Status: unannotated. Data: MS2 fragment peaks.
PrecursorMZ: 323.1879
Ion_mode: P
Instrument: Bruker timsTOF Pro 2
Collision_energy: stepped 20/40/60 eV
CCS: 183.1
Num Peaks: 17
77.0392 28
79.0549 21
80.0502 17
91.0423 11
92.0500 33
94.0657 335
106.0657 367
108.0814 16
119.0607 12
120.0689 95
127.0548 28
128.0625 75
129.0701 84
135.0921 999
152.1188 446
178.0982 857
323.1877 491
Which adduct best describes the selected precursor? [M+H]+
Calculate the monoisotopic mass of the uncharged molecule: 322.1794
Formula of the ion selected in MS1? C19H23N4O+
Assignment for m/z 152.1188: C8H14N3+
Characteristic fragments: 77.0392 = phenyl
Formula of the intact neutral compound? C19H22N4O
What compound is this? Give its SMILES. CN(C)c1cccc(CNC(=O)NC2C3Cc4ccccc4C32)n1
